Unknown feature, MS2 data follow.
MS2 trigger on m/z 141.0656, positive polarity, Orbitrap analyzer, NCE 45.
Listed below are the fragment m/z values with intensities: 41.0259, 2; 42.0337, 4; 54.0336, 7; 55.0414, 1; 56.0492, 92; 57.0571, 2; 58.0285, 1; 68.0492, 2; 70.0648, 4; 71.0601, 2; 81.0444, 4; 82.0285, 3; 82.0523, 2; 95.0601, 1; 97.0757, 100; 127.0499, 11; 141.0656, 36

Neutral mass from [M+H]+: 141.0656 - 1.0073 = 140.0583 Da.
Within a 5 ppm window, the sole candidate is C6H8N2O2 (error -1.8 ppm, RDBE 4).
Going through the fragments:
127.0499 C5H7N2O2+, loss of CH2
97.0757 C5H9N2+, loss of carbon dioxide (CO2)
81.0444 C4H5N2+, loss of C2H4O2
Candidate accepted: Cc1ncc(C(=O)O)n1C, C6H8N2O2.
